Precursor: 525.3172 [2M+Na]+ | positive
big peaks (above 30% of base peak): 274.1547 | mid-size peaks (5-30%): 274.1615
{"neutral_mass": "251.1634", "formula": "C13H21N3O2", "instrument": "Bruker timsTOF Pro 2", "collision_energy": "40 eV", "ccs": "215.5"}
